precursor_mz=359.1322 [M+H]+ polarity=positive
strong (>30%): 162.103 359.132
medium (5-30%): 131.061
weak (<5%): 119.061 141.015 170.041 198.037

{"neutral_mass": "358.1241", "candidate_formulas": "C18H16F2N4O2 (+2.2 ppm), C14H21F3O7 (+2.8 ppm), C20H23ClN2S (-5.9 ppm), C13H25ClFN2O4P (+6.9 ppm); 92 CHNOPSFCl formulas within 10 ppm", "formula": "C18H16F2N4O2", "rdbe": "12", "name": "N-[(1H-1,3-benzodiazol-2-yl)methyl]-2-[(3,5-difluorophenyl)formamido]-N-methylacetamide", "smiles": "CN(Cc1nc2ccccc2[nH]1)C(=O)CNC(=O)c1cc(F)cc(F)c1", "instrument": "Bruker timsTOF Pro 2", "collision_energy": "20 eV", "ccs": "181.1"}
